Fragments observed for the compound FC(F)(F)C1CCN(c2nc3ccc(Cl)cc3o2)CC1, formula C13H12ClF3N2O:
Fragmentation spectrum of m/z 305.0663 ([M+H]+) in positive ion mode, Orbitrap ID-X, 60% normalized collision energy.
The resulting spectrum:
STRONG at m/z 169.0164 [C7H6ClN2O+]	181.0165 [C8H6ClN2O+]	305.0667 [C13H13ClF3N2O+].
MEDIUM at m/z 97.0447 [C6H6F+]	126.9945	168.0086 [C7H5ClN2O+]	245.0479 [C13H10ClN2O+]	265.0540 [C13H11ClFN2O+].
